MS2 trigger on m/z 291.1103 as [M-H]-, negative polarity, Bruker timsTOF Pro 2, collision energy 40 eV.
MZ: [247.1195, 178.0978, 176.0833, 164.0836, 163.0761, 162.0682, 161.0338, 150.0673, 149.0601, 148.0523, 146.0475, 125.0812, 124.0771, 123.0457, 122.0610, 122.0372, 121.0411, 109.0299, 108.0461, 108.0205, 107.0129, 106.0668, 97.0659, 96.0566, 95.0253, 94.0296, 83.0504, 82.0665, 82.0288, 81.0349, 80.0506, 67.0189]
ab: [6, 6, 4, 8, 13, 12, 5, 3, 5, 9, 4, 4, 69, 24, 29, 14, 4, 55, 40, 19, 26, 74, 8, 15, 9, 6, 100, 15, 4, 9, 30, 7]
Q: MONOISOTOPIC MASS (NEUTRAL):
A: 292.1172
Q: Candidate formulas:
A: C13H16N4O4 (+1.4 ppm), C14H17FN4S (+6.1 ppm), C7H18F2N4O6 (-6.4 ppm), C13H16F4N2O (-7.9 ppm), C11H15F3N4O2 (+9.8 ppm); 25 CHNOPSFCl formulas within 10 ppm
Q: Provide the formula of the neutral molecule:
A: C13H16N4O4
Q: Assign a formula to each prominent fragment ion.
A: 124.0771 C7H10NO-; 123.0457 C7H7O2-; 122.0610 C7H8NO-; 108.0461 C6H6NO-; 108.0205 C4H2N3O-; 106.0668 C7H8N-; 82.0665 C5H8N-; 80.0506 C5H6N-
Q: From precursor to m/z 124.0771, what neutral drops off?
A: C6H5N3O3
Q: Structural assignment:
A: Cc1noc(C)c1C(C)C(=O)Nc1cnn(CC(=O)O)c1
